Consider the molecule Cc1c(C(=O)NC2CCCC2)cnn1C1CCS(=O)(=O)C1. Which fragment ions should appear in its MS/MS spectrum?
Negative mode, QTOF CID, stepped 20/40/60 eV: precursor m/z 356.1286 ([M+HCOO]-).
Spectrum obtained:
+++ [>30%]:
192.114 [C10H14N3O-] 356.129
++ [5-30%]:
81.045 [C4H5N2-] 310.124 [C14H20N3O3S-]
Ion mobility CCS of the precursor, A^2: 186.0
